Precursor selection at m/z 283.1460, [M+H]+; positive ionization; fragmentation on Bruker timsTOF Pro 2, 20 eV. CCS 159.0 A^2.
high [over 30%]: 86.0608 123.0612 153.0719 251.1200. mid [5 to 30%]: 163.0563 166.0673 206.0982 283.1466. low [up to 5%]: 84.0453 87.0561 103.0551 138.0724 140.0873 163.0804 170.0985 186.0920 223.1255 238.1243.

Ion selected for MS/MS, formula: C14H20FN2O3+
Annotated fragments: 251.1200 C13H16FN2O2+, 206.0982 C12H13FNO+, 153.0719 C9H10FO+, 123.0612 C8H8F+, 86.0608 C4H8NO+
What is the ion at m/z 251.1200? C13H16FN2O2+
Write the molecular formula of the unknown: C14H19FN2O3
What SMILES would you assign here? COCc1cc(CNC(=O)C2COCCN2)ccc1F
